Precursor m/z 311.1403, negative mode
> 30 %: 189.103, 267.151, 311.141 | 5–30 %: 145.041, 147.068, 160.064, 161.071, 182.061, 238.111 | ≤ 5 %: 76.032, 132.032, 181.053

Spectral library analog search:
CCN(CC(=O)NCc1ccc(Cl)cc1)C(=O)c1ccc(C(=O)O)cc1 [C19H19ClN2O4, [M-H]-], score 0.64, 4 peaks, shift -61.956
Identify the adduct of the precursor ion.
[M-H]-
Formula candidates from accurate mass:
C18H20N2O3 (+0.6 ppm), C13H23F3N2OS (-2.4 ppm), C17H25ClO3 (-5.3 ppm), C18H20F4 (-8.1 ppm); 38 CHNOPSFCl formulas within 10 ppm
Formula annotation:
C18H20N2O3
Determine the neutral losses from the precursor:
CO2 (carbon dioxide) to 267.151
Connectivity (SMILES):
C(CC)(c1ccncc1)N(CC)C(=O)c1cccc(C(=O)O)c1
Instrument:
Bruker timsTOF Pro 2
Collision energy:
stepped 20/40/60 eV
CCS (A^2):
178.9
